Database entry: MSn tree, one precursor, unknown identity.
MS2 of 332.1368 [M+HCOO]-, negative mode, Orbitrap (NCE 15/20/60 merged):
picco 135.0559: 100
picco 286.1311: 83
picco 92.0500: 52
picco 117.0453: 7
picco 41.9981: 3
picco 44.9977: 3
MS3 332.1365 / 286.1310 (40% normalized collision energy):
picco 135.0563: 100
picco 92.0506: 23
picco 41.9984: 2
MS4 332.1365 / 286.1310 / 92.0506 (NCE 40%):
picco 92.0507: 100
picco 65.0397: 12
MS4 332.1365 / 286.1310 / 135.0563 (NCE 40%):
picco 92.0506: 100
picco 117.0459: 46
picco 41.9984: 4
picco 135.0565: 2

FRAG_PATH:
C15H18N5O4-, minus CH2O2 gives C14H16N5O2-, minus C8H10N4O2 gives C6H6N-
C15H18N5O4-, minus CH2O2 gives C14H16N5O2-, minus C7H9N3O gives C7H7N2O-
Top-ranked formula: C14H17N5O2. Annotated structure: Cc1cc(CNC(=O)Nc2ccc(C(N)=O)cc2)n(C)n1.
